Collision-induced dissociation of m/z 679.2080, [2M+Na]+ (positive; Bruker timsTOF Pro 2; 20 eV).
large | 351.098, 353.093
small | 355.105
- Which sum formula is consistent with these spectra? C17H17ClN4O
- Assign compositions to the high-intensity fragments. 351.098 C17H17ClN4NaO+
